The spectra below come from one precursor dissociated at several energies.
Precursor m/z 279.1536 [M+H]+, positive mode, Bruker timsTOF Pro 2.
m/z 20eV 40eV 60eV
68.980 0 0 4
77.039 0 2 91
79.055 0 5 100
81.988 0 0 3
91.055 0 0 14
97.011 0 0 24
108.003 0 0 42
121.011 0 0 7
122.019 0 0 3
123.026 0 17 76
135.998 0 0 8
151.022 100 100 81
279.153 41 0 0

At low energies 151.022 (C8H7OS+) dominates the spectrum; 79.055 (C6H7+) does so at high energies.
Q: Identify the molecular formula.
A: C15H22N2OS
Q: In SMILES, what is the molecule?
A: CCCN(C(=O)c1ccc(SC)cc1)C1CCNC1
